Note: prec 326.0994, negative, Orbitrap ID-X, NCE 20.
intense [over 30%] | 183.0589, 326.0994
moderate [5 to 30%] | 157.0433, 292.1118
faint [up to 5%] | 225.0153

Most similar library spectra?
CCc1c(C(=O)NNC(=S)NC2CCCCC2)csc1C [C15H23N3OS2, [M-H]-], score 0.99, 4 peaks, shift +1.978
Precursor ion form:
[M-H]-
So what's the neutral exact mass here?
327.1075
What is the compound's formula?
C14H21N3O2S2
Assign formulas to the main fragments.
225.0153 C9H9N2OS2-, 183.0589 C8H11N2OS-, 157.0433 C6H9N2OS-
Structure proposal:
CCc1c(C(=O)NNC(=S)NCC2CCCO2)csc1C
